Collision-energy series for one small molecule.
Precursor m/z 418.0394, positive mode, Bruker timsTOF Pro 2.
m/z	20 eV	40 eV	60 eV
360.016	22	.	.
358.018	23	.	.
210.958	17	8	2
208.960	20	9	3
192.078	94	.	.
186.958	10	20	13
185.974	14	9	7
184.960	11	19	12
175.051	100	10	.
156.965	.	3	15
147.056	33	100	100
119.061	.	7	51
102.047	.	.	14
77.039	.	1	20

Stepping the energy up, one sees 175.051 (C9H7N2O2+) lose its lead to 147.056 (C8H7N2O+).
Question: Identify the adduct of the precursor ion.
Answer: [M+H]+
Question: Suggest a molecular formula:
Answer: C18H16BrN3O4
Question: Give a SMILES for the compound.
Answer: O=C(O)CC(NC(=O)Cn1c(=O)[nH]c2ccccc21)c1ccc(Br)cc1
Question: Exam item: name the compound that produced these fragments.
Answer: 3-(4-bromophenyl)-3-[2-(2-oxo-2,3-dihydro-1H-1,3-benzodiazol-1-yl)acetamido]propanoic acid
